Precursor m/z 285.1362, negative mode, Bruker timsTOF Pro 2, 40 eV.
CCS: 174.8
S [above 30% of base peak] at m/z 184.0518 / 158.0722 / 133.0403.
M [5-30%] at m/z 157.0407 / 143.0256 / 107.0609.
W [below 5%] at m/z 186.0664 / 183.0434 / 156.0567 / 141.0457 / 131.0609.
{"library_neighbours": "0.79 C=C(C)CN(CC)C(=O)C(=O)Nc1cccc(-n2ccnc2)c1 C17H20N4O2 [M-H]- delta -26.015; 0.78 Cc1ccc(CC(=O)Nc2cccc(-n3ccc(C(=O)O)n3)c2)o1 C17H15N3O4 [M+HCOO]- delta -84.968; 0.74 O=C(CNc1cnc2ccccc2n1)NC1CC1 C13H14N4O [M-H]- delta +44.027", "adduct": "[M-H]-", "candidate_formulas": "C10H21F3N4S (-1.5 ppm), C9H24Cl2N6 (-1.7 ppm), C15H18N4O2 (+1.7 ppm), C15H26OS2 (+3.4 ppm), C10H18F4N4O (+6.3 ppm); 22 CHNOPSFCl formulas within 10 ppm", "formula": "C15H18N4O2", "precursor_ion": "C15H17N4O2-", "fragments": "184.0518 C10H6N3O-; 158.0722 C9H8N3-; 157.0407 C9H5N2O-", "smiles": "CC(C)N(C)C(=O)C(=O)Nc1cccc(-n2ccnc2)c1"}
